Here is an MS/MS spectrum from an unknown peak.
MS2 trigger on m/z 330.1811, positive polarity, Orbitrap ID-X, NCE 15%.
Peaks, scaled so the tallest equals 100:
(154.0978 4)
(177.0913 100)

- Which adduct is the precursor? [M+H]+
- Neutral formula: C18H23N3O3
- State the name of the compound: N-(5,6-dimethoxy-2,3-dihydro-1H-inden-1-yl)-4-(1H-pyrazol-1-yl)butanamide
- SMILES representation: COc1cc2c(cc1OC)C(NC(=O)CCCn1cccn1)CC2
